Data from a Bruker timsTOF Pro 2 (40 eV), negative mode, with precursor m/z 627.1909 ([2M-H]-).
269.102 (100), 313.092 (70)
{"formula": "C13H13F3N4O2", "name": "(3R)-1-[2-(trifluoromethyl)pyrazolo[1,5-a]pyrazin-4-yl]piperidine-3-carboxylic acid", "smiles": "O=C(O)C1CCCN(c2nccn3nc(C(F)(F)F)cc23)C1"}
